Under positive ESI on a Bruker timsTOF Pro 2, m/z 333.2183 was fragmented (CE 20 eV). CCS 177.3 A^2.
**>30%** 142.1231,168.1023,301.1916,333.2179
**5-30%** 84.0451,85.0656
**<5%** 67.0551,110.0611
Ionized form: [M+H]+
Can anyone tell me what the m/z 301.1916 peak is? C18H25N2O2+
Parent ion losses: CH4O (methanol) to 301.1916
Molecular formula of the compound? C19H28N2O3
Identify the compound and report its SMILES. COCC(Cc1ccccc1)NC(=O)N1CC2(CCC2)OCC1C
